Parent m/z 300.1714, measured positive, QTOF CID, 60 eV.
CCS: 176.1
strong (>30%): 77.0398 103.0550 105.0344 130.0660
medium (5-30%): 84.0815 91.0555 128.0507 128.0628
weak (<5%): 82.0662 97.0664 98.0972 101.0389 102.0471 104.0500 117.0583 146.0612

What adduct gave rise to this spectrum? [M+H]+
Which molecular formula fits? C17H21N3O2
Composition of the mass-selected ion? C17H22N3O2+
Record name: N-[(5-phenyl-1,2-oxazol-3-yl)methyl]-2-(propan-2-yl)azetidine-1-carboxamide
Structure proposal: CC(C)C1CCN1C(=O)NCc1cc(-c2ccccc2)on1
